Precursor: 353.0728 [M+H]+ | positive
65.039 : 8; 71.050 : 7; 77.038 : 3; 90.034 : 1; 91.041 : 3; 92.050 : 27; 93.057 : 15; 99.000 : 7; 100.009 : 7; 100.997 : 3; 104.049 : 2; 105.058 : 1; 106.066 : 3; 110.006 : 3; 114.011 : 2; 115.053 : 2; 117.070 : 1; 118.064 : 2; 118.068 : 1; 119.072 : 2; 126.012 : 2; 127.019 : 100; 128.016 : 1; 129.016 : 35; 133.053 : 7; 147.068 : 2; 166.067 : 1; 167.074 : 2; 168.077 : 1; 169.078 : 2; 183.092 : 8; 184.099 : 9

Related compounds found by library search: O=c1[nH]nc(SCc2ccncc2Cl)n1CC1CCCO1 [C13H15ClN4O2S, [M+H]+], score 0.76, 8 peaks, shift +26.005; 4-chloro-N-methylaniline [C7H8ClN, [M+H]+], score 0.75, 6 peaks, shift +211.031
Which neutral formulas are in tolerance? C16H17ClN2O3S (+1.9 ppm), C11H21Cl2F2N2O2P (-8.7 ppm), C20H8F4N2 (+9.0 ppm); 137 CHNOPSFCl formulas within 10 ppm
Neutral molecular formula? C16H17ClN2O3S
Structure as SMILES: c1cc(NC(=O)CCC)cc(S(=O)(=O)Nc2cccc(Cl)c2)c1
What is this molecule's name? N-{3-[(3-chlorophenyl)sulfamoyl]phenyl}butanamide
Which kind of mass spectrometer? Bruker timsTOF Pro 2
Collision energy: 60 eV
CCS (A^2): 178.9
